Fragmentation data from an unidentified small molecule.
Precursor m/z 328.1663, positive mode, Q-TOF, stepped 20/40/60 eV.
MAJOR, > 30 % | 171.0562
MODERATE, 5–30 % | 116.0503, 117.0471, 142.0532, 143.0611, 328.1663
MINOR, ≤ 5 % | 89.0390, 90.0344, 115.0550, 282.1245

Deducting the [M+H]+ adduct from the precursor gives 328.1663 - 1.0073 = 327.1590 Da.
Candidates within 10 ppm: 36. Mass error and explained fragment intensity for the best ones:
C9H23FN7O3P +1.9 ppm, 68%
C18H21N3O3 +2.2 ppm, 96%
C9H26N7O2PS -4.9 ppm, 69%
Fragment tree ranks C18H21N3O3 first (+2.2 ppm, RDBE 10).
How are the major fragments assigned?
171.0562 C10H7N2O+, loss of C8H15NO2
143.0611 C9H7N2+, loss of C9H15NO3
142.0532 C9H6N2+, loss of C9H16NO3
116.0503 C8H6N+, loss of C10H16N2O3
89.0390 C7H5+, loss of C11H17N3O3
Fragmentation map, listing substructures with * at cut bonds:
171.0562 *C(=O)c1ccc(-n2cccn2)cc1
143.0611 *c1ccc(-n2cccn2)cc1
142.0532 *c1ccc(-n2cccn2)cc1
Result: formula C18H21N3O3, SMILES CCOC(=O)C1CCCN(C(=O)c2ccc(-n3cccn3)cc2)C1
